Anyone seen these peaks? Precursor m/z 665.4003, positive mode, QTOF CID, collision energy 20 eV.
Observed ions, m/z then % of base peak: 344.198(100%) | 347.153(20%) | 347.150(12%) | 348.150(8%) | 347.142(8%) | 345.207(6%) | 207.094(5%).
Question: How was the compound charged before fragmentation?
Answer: [2M+Na]+
Question: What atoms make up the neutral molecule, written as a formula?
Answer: C17H27N3O3
